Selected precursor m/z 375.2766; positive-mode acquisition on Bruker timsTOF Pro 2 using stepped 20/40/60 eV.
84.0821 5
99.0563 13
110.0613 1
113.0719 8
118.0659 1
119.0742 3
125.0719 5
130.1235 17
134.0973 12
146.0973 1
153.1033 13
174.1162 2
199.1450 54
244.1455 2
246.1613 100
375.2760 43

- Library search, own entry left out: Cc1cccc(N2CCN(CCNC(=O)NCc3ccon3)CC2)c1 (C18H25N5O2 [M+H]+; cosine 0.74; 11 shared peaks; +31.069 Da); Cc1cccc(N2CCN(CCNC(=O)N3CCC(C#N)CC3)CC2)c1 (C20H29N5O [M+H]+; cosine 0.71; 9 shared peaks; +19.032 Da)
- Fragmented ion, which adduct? [M+H]+
- Molecular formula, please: C21H34N4O2
- Determine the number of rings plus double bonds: 7
- Best-matching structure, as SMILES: CCOC1CCN(C(=O)NCCN2CCN(c3cccc(C)c3)CC2)CC1
